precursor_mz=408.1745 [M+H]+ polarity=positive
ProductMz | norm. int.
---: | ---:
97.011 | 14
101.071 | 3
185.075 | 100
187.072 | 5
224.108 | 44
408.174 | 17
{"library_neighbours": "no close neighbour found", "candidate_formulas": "C23H25N3O2S (+1.2 ppm), C12H25N9O5S (-6.7 ppm), C20H26ClF4NO (+8.2 ppm); 130 CHNOPSFCl formulas within 10 ppm", "formula": "C23H25N3O2S", "groups": "amide, tertiary amine, benzene ring, thiophene", "smiles": "CC(c1cccc(NC(=O)c2ccccc2)c1)N(C)CC(=O)NCc1cccs1", "instrument": "Bruker timsTOF Pro 2", "collision_energy": "20 eV", "ccs": "193.8"}
